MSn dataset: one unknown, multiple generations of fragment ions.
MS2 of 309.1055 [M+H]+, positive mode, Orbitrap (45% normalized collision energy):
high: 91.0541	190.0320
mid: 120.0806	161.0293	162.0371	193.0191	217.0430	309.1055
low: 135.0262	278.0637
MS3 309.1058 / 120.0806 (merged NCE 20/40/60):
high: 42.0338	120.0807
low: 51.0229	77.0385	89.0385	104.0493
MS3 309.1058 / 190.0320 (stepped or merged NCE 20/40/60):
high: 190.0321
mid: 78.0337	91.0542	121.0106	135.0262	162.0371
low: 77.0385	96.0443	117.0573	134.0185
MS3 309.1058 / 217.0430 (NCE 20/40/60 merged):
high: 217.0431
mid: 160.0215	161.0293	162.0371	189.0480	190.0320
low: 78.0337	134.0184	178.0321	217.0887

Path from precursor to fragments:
C18H17N2OS+, minus C10H7NOS gives C8H10N+
C18H17N2OS+, minus C8H9N gives C10H8NOS+
C18H17N2OS+, minus C7H8 gives C11H9N2OS+
- Formula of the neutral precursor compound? C18H16N2OS
- Give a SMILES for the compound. CN(Cc1ccccc1)C(=O)c1ccc(-c2cccs2)nc1
- Which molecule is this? N-BENZYL-N-METHYL-6-(THIOPHEN-2-YL)PYRIDINE-3-CARBOXAMIDE
